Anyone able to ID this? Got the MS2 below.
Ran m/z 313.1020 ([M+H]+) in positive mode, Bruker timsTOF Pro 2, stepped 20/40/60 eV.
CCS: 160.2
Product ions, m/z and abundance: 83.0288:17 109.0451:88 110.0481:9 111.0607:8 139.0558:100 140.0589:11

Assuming [M+H]+, what neutral mass results? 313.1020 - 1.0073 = 312.0947 Da.
Filtering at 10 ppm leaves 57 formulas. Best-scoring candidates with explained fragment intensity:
C14H17FN2O3S +1.1 ppm, 100%
C12H19F2O5P +2.9 ppm, 100%
C9H12F4N6O2 -3.4 ppm, 100%
C11H15F3N2O5 +4.5 ppm, 100%
C15H18FO4P +6.6 ppm, 100%
On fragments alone C14H17FN2O3S and C12H19F2O5P are a draw. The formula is C14H17FN2O3S (+1.1 ppm, RDBE 7).
With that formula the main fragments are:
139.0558 C8H8FO+, loss of C6H10N2O2S
111.0607 C7H8F+, loss of C7H10N2O3S
109.0451 C7H6F+, loss of C7H12N2O3S; fluorobenzyl
83.0288 C5H4F+, loss of C9H14N2O3S
Parts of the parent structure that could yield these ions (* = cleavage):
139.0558 *Cc1cc(F)ccc1OC
111.0607 *Cc1cc(F)ccc1*
109.0451 *Cc1cc(F)ccc1*
Compound: COc1ccc(F)cc1CSCC(=O)NC(=O)NC1CC1; Formula: C14H17FN2O3S
